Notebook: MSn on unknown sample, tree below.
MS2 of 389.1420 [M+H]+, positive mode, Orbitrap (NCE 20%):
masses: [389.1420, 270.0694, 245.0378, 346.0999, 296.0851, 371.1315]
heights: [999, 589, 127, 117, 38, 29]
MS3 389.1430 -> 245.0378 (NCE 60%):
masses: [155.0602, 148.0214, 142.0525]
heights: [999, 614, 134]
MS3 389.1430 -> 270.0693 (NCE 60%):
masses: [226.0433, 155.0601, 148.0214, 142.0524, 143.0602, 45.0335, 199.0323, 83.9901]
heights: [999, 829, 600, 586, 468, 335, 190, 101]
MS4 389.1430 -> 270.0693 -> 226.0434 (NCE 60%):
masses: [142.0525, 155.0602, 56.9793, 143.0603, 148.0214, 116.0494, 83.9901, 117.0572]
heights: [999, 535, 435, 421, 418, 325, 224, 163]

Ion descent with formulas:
C22H21N4OS+ -(C8H9N)-> C14H12N3OS+ -(C2H4O)-> C12H8N3S+
Give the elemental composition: C22H20N4OS. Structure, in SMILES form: O=C(c1csc(-c2cc3ccccc3[nH]2)n1)N1CCN(c2ccccc2)CC1.
